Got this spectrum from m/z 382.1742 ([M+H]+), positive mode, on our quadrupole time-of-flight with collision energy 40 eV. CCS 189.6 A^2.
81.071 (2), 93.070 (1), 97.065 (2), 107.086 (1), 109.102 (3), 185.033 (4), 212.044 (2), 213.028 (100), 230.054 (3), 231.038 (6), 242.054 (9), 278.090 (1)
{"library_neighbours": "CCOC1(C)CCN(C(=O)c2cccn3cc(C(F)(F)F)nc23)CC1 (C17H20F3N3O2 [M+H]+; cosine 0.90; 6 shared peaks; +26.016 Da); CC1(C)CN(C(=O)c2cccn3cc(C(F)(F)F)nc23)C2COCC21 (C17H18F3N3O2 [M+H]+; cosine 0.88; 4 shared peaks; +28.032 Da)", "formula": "C19H22F3N3O2", "smiles": "C1CC2(CCO1)CN(C(=O)c1cccn3cc(C(F)(F)F)nc13)C2C(C)C"}
